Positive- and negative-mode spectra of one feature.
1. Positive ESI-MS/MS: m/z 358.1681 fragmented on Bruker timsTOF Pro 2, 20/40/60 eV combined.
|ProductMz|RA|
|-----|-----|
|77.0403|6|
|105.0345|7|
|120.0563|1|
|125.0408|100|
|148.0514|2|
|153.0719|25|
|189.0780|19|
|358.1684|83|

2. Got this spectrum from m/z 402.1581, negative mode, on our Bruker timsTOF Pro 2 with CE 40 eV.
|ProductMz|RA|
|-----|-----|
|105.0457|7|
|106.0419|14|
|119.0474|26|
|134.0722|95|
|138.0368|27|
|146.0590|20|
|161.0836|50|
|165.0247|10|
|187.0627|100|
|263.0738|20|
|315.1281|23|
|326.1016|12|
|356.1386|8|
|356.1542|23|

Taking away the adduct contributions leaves 357.1608 from 358.1681 as [M+H]+; 357.1599 from 402.1581 as [M+HCOO]-.
Question: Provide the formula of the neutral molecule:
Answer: C18H20FN5O2
Question: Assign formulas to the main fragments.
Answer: from the [M+H]+ precursor, 153.0719 C9H10FO+, 125.0408 C7H6FO+
Question: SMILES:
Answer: n1cc(-c2nn(C)cc2C(=O)NCc2ccc(OCC)c(F)c2)cn1C
Question: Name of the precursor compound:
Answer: N-[(4-ethoxy-3-fluorophenyl)methyl]-1,1'-dimethyl-1H,1'H-[3,4'-bipyrazole]-4-carboxamide
